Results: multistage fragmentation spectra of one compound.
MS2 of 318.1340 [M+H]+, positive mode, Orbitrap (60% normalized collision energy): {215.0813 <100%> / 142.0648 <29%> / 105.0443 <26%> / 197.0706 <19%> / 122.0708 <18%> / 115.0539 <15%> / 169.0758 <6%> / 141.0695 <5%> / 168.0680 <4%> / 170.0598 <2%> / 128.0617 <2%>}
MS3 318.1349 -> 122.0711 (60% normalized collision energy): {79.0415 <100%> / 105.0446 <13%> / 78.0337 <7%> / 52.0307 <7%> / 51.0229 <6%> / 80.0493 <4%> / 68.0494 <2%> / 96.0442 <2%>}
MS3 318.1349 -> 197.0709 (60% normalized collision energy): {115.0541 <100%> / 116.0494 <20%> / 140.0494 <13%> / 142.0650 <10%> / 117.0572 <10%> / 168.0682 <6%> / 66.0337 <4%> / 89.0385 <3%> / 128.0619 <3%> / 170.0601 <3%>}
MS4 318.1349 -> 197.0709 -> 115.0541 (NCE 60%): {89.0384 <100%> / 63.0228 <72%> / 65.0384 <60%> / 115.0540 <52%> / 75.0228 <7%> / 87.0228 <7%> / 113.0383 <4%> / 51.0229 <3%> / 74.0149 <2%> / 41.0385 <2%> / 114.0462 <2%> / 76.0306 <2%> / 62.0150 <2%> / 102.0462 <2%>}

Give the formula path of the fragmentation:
C18H16N5O+ -(C12H8N2O)-> C6H8N3+
C18H16N5O+ -(C6H7N3)-> C12H9N2O+
Question: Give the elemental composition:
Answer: C18H15N5O
Question: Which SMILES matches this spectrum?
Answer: O=C(NN=Cc1cccnc1)c1[nH]nc2c1CCc1ccccc1-2
